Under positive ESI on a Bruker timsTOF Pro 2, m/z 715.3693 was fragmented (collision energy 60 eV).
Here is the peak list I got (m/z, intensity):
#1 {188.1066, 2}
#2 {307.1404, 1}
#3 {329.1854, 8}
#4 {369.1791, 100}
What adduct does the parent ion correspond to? [2M+Na]+. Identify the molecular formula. C19H26N2O4. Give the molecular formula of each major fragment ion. 369.1791 C19H26N2NaO4+; 329.1854 C19H25N2O3+. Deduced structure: CNC(=O)C1(COC)CCCN1C(=O)c1ccc(OC2CCC2)cc1.
